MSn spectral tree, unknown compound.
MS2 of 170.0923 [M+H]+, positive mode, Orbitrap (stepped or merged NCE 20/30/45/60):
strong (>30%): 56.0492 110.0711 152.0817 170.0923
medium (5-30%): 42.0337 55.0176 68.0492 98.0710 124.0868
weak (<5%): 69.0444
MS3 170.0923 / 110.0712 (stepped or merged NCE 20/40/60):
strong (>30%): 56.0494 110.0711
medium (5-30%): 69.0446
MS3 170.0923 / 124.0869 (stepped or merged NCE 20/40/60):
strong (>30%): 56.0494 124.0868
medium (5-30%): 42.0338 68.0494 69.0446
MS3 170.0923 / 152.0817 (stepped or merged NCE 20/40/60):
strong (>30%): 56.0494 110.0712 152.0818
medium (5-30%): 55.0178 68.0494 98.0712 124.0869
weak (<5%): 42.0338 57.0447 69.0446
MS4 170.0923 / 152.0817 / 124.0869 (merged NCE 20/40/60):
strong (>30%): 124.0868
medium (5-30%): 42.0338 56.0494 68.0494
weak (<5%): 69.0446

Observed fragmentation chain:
C7H12N3O2+, minus C2H4O2 gives C5H8N3+
C7H12N3O2+, minus CH2O2 gives C6H10N3+
C7H12N3O2+, minus H2O gives C7H10N3O+, minus CO gives C6H10N3+
1. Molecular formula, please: C7H11N3O2
2. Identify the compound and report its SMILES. Cc1nnc(CCC(=O)O)n1C
